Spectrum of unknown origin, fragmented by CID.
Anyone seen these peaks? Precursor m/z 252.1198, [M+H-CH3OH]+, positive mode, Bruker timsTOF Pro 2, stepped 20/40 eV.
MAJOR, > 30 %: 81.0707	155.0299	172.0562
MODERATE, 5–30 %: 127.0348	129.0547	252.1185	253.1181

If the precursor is [M+H-CH3OH]+, then M = 252.1198 + 31.0189 = 283.1387 Da.
Mass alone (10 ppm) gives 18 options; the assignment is C15H19F2NO2, error +1.2 ppm, RDBE 6.
My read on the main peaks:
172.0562 C11H7FN+, loss of C3H9FO
155.0299 C8H5F2O+, loss of C6H11N
127.0348 C7H5F2+, loss of C7H11NO
81.0707 C6H9+, loss of C8H7F2NO
Structural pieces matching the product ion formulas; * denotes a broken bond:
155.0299 *C(=O)c1cc(F)c(C)cc1F
127.0348 *c1cc(F)c(C)cc1F
81.0707 *C1CCC(*)CC1
The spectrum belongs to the C15H19F2NO2 compound c1c(F)c(C)cc(F)c1C(=O)NC1CCC(OC)CC1.
The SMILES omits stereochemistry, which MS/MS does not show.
